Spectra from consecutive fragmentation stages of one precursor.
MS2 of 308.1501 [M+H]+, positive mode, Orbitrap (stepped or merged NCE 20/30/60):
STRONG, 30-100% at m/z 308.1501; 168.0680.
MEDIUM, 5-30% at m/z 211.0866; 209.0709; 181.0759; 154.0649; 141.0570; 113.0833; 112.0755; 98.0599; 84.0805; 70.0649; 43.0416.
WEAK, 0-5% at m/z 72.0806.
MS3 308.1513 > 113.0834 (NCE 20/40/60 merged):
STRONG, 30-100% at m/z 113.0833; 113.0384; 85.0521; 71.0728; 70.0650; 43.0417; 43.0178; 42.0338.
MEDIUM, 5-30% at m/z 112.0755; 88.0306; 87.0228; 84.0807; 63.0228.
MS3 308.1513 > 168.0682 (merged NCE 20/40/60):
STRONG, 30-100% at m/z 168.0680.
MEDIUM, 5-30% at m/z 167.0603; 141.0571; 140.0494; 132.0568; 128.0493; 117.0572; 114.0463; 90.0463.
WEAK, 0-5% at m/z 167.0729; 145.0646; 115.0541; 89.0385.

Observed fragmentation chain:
C17H18N5O+ -(C11H7N4)-> C6H11NO+
1. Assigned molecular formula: C17H17N5O
2. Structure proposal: O=C(Cn1cc(-c2cnc3ccccc3c2)nn1)N1CCCC1
